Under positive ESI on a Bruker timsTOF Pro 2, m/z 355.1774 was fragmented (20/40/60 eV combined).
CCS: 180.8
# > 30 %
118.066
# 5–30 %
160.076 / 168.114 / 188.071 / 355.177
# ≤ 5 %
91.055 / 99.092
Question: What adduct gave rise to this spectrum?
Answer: [M+H]+
Question: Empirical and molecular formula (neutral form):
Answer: C19H22N4O3
Question: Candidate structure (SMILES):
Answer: CC(=O)N1c2ccccc2CC1C(=O)N1CCN(Cc2ccon2)CC1
